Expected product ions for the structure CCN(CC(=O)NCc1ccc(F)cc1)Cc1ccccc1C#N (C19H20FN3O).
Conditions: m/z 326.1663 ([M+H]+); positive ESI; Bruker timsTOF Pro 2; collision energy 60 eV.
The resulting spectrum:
dominant (over 30%)	116.0498 [C8H6N+]
intermediate (5 to 30%)	89.0384 [C7H5+] 109.0449 [C7H6F+]
